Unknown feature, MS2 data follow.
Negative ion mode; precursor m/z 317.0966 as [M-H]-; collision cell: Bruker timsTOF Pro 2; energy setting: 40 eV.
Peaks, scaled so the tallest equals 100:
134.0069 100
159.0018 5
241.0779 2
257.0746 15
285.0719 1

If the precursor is [M-H]-, then M = 317.0966 + 1.0073 = 318.1039 Da.
formula_candidates=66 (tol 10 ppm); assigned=C16H18N2O3S; error=+0.2 ppm; rdbe=9
Taking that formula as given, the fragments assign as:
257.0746 C14H13N2OS-, loss of C2H4O2
159.0018 C8H3N2S-, loss of C8H14O3
134.0069 C7H4NS-, loss of C9H13NO3
Substructure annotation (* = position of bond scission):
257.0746 *C1(NC(=O)c2ccc3ncsc3c2)CCCCC1
134.0069 *c1ccc2ncsc2c1
Identified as COC(=O)C1(NC(=O)c2ccc3ncsc3c2)CCCCC1 (molecular formula C16H18N2O3S).
